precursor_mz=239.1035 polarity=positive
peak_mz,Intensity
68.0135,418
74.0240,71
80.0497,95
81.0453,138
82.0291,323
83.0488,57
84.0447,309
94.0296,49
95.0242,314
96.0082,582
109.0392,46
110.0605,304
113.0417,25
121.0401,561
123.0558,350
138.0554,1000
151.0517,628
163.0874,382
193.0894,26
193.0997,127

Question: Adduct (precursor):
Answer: [M+H-CH3OH]+
Question: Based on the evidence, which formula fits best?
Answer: C12H18N2O5
Question: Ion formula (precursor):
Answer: C11H15N2O4+
Question: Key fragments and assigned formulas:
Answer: 163.0874 C9H11N2O+, 151.0517 C7H7N2O2+, 138.0554 C7H8NO2+, 123.0558 C6H7N2O+, 121.0401 C6H5N2O+, 96.0082 C4H2NO2+, 82.0291 C4H4NO+, 68.0135 C3H2NO+
Question: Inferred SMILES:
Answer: C(CC(NC(=O)c1cc(C(C)C)no1)C(=O)O)OC
Question: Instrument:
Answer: Bruker timsTOF Pro 2
Question: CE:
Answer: 40 eV
Question: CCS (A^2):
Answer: 165.7
